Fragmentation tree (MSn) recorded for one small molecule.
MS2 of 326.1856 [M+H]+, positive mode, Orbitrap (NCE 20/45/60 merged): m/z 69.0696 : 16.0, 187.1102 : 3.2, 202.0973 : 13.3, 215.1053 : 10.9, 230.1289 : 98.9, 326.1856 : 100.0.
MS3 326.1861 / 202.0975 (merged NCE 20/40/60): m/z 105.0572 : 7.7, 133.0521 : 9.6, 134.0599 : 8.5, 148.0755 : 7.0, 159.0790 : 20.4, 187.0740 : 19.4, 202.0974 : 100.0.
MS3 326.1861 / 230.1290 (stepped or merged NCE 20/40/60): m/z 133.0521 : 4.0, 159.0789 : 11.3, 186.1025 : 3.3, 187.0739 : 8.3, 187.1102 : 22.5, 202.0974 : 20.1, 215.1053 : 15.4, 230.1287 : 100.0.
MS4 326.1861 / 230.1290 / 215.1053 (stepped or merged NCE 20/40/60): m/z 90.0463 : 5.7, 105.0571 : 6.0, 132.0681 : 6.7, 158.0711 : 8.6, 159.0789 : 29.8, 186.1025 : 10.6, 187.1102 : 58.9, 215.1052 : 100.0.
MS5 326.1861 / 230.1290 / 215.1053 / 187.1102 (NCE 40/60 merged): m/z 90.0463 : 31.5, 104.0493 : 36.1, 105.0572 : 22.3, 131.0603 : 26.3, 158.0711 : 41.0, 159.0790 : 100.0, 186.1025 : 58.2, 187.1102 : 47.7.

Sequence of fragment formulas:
C19H24N3O2+, minus C8H12O gives C11H12N3O+
C19H24N3O2+, minus C6H8O gives C13H16N3O+, minus CH3 gives C12H13N3O+, minus CO gives C11H13N3+
1. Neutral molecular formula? C19H23N3O2
2. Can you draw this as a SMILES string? COc1cccc(-c2cn3c(n2)N(C(=O)C2CCCC2)CCC3)c1
3. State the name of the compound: 8-CYCLOPENTANECARBONYL-2-(3-METHOXYPHENYL)-5H,6H,7H,8H-IMIDAZO[1,2-A]PYRIMIDINE
